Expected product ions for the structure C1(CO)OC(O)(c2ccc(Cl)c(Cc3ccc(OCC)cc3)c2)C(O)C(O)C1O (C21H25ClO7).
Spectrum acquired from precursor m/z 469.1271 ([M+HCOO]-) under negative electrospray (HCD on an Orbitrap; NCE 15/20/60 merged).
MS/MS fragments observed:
303.078 <100> / 119.035 <9> / 315.078 <8> / 181.065 <7> / 333.088 <6> / 59.013 <6> / 236.047 <5> / 208.052 <4> / 357.088 <4> / 101.024 <4> / 245.073 <3> / 89.024 <3>
